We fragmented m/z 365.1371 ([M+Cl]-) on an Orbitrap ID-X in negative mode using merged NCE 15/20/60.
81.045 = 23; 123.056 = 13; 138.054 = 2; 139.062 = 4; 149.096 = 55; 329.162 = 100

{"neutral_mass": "330.1692", "formula": "C17H22N4O3", "fragments": "329.162 C17H21N4O3-; 149.096 C10H13O-; 139.062 C5H7N4O-; 81.045 C4H5N2-", "neutral_losses": "ClH (hydrogen chloride) to 329.162", "smiles": "Cc1ccc(C(C)C)c(OCC(=O)NNC(=O)c2cc(C)[nH]n2)c1"}
